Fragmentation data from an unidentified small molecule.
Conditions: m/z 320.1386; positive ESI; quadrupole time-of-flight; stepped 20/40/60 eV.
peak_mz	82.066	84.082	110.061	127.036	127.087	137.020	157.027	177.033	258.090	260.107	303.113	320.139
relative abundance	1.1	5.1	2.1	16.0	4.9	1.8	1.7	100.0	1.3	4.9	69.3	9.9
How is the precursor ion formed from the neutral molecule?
[M+H]+
Suggest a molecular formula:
C14H17F4N3O
Compound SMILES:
c1cc(CNC2CCN(C(N)=O)CC2)cc(C(F)(F)F)c1F
